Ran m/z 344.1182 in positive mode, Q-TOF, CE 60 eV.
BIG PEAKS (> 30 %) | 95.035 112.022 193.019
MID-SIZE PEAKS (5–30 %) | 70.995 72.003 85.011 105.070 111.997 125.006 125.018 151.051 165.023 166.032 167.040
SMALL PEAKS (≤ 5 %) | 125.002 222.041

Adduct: [M+H]+. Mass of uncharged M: 343.1103. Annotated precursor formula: C16H18N5O2S+. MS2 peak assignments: 193.019 C7H5N4OS+; 167.040 C6H7N4S+; 165.023 C6H5N4S+; 125.018 C5H5N2S+; 105.070 C8H9+. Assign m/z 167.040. C6H7N4S+. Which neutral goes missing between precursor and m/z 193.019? C9H13NO. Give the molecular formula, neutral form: C16H17N5O2S. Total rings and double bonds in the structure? 11. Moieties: amide; methoxy; benzene ring; thiazole. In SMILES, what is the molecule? [nH]1cnnc1-c1nc(C)c(C(=O)NCCc2ccccc2OC)s1.
